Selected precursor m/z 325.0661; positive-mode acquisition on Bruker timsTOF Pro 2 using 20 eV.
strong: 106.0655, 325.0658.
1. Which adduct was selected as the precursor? [M+H]+
2. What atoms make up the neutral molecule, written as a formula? C14H13FN2O4S
3. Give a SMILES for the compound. CC(NS(=O)(=O)c1ccc(F)c(C(=O)O)c1)c1ccccn1
